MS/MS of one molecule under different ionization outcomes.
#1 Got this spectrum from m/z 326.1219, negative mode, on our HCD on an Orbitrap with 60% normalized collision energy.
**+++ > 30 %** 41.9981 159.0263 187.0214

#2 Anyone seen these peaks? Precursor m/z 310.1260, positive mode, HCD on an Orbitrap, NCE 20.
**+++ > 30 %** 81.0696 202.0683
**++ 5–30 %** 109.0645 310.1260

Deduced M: 327.1292 from 326.1219 as [M-H]-, 327.1293 from 310.1260 as [M+H-H2O]+.
Formula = C19H21NO2S
Fragments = from the [M-H]- precursor, 187.0214 C11H7OS-; 41.9981 CNO-
Smiles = O=C(NCC(O)c1ccc(-c2cccs2)cc1)C1CC=CCC1
